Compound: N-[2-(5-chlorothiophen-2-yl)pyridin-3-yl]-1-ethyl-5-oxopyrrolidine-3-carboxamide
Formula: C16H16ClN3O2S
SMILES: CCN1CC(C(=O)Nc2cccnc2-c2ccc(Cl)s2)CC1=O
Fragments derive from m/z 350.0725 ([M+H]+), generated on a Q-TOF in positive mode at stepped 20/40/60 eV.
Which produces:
+++ above 30% of base peak: 350.0729 [C16H17ClN3O2S+] 211.0101 [C9H8ClN2S+] 265.0204 [C12H10ClN2OS+] 293.0152 [C13H10ClN2O2S+]
+ below 5%: 175.0334 213.0490 176.0407 [C9H8N2S+] 112.0766 [C6H10NO+]
CCS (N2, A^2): 174.7
